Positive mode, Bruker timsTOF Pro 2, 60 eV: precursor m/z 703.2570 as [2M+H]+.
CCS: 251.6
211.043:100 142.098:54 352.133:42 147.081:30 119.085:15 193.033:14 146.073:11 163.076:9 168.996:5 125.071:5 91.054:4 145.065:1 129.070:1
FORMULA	C16H21N3O4S
FRAGMENTS	168.996 C7H5O3S+; 147.081 C10H11O+; 142.098 C6H12N3O+; 125.071 C6H9N2O+; 119.085 C9H11+
DIAGNOSTIC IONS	91.054 = benzyl/tropylium
SMILES	c1(CC(C)C)nnc(NS(=O)(=O)c2cccc3c2OC(C)(C)C3)o1
